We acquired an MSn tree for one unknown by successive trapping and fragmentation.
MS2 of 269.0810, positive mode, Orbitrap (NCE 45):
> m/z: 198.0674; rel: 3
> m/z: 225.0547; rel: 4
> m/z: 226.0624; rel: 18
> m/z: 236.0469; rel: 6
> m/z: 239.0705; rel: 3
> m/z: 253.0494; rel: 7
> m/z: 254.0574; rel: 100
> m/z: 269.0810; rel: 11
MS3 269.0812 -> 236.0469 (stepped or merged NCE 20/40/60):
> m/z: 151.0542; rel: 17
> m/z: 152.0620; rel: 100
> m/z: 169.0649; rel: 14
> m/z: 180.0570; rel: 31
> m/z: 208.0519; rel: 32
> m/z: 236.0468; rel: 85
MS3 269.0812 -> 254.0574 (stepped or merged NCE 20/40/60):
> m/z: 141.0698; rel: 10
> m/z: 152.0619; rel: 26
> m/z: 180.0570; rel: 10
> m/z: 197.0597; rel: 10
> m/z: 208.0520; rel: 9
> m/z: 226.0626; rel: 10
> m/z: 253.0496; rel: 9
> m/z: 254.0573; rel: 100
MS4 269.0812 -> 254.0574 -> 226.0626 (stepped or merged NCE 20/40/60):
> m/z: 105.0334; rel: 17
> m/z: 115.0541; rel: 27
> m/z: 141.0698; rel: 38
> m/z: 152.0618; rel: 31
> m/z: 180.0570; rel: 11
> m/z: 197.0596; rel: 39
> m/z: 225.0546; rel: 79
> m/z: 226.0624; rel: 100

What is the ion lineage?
C16H13O4+ -(CH5O)-> C15H8O3+
C16H13O4+ -(CH3)-> C15H10O4+ -(CO)-> C14H10O3+
Question: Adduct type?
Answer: [M+H]+
Question: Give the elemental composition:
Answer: C16H12O4
Question: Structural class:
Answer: Anthracenes
Question: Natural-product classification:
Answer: Polyketides > Polycyclic aromatic polyketides > Anthraquinones and anthrones
Question: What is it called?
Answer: Rubiadin 1-methyl ether
Question: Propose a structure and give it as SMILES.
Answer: COc1c(C)c(O)cc2c1C(=O)c1ccccc1C2=O
Question: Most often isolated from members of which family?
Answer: Rubiaceae
